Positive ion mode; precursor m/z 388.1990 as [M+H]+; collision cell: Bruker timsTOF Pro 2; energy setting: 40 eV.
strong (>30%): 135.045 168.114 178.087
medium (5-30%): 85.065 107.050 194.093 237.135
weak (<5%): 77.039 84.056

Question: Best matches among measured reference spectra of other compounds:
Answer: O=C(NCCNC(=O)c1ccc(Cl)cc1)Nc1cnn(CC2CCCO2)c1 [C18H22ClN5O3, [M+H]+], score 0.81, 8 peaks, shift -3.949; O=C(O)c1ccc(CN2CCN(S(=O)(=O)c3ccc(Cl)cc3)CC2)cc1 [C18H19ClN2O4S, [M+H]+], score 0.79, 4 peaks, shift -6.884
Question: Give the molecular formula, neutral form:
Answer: C19H25N5O4
Question: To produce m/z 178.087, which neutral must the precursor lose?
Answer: C9H14N4O2
Question: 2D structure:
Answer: COc1cccc(C(=O)NCCNC(=O)Nc2cnn(CC3CCCO3)c2)c1
